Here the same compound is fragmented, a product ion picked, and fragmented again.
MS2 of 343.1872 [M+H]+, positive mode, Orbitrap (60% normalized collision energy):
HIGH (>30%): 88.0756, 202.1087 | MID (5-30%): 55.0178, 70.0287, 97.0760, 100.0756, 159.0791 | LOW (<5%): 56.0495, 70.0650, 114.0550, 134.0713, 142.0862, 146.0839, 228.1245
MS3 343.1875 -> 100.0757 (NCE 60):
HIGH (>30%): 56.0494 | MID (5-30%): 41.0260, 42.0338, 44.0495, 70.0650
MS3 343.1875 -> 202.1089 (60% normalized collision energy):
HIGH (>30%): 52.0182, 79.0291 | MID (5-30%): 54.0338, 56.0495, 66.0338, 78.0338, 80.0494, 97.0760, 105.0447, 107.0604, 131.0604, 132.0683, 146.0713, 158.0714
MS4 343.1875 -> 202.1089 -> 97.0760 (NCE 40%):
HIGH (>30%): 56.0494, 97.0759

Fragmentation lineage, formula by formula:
C17H23N6O2+ -(C12H13N5O)-> C5H10NO+
C17H23N6O2+ -(C7H11NO2)-> C10H12N5+ -(C5H3N3)-> C5H9N2+
Question: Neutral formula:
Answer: C17H22N6O2
Question: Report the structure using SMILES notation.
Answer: Cc1cc(C)n(-c2cc(N3CC(C(=O)N4CCOCC4)C3)ncn2)n1
